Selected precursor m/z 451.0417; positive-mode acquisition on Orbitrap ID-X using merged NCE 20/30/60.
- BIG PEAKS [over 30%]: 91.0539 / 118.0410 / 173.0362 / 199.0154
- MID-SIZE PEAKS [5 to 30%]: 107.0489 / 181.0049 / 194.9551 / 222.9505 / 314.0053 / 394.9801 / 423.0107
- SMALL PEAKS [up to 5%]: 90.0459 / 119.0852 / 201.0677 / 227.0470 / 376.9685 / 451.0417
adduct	[M+H]+
formula	C19H20BrN2O4P
name	Ibrolipim
smiles	CCOP(=O)(Cc1ccc(C(=O)Nc2ccc(Br)cc2C#N)cc1)OCC
